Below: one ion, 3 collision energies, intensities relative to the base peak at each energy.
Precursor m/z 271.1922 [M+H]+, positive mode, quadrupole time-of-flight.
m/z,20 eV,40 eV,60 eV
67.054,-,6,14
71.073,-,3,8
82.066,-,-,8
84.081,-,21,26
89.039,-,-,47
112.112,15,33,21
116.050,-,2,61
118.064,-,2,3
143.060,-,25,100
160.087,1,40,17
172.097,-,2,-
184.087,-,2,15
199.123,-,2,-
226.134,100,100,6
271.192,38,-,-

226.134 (C14H16N3+) dominates at low energy and 143.060 (C9H7N2+) at high energy.
Key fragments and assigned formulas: 226.134 C14H16N3+; 184.087 C11H10N3+; 160.087 C9H10N3+; 143.060 C9H7N2+; 112.112 C7H14N+; 84.081 C5H10N+; 67.054 C5H7+
Elemental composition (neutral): C16H22N4
SMILES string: Cc1ccc2ncnc(NC3CCCC3N(C)C)c2c1
